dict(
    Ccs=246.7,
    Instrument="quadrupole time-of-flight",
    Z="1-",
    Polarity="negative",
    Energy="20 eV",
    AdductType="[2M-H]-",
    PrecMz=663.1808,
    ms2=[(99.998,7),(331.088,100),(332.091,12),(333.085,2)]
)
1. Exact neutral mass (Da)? 332.0943
2. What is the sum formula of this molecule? C15H16N4O3S
3. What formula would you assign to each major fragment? 99.998 C2H2N3S-
4. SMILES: O=C(Nc1cnns1)NC(c1ccc2c(c1)OCCO2)C1CC1
